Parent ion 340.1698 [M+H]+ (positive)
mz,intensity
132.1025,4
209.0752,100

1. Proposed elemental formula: C16H25N3O3S
2. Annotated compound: N-{4H,5H,6H,7H,8H,9H-cycloocta[d][1,3]thiazol-2-yl}-2-(methoxymethyl)morpholine-4-carboxamide
3. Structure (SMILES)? COCC1CN(C(=O)Nc2nc3c(s2)CCCCCC3)CCO1
4. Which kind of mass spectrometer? Bruker timsTOF Pro 2
5. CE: 40 eV
6. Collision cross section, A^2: 181.4
